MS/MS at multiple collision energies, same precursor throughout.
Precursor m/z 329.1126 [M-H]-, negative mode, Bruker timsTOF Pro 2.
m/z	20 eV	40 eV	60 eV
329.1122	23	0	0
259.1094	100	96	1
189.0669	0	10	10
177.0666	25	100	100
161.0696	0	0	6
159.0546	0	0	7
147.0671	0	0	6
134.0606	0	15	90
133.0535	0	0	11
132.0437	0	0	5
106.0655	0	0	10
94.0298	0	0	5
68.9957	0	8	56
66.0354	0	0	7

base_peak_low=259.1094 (C14H15N2O3-); base_peak_high=177.0666 (C9H9N2O2-)
MS2 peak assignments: 259.1094 C14H15N2O3-; 189.0669 C10H9N2O2-; 177.0666 C9H9N2O2-; 134.0606 C8H8NO-; 133.0535 C8H7NO-; 68.9957 CF3-
Give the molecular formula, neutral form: C15H17F3N2O3
Structure, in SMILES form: O=C(c1cc(C2CC2)[nH]c(=O)c1)N1CCC(O)(C(F)(F)F)CC1
